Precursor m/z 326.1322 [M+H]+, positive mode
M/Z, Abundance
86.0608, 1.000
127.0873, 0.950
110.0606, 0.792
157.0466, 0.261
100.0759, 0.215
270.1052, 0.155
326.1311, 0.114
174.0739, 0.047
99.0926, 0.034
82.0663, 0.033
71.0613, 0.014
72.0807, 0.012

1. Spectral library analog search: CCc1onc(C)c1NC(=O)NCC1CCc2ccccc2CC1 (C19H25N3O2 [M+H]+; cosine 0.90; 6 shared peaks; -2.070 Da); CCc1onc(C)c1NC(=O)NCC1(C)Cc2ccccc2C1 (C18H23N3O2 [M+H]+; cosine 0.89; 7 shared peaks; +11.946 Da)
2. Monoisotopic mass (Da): 325.1238
3. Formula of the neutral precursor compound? C15H17F2N3O3
4. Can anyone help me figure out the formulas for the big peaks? 157.0466 C8H7F2O+, 127.0873 C6H11N2O+, 110.0606 C6H8NO+
5. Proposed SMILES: CCc1onc(C)c1NC(=O)NCCc1c(F)cc(O)cc1F
6. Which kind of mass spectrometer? Bruker timsTOF Pro 2
7. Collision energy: 20 eV
8. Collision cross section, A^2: 245.7
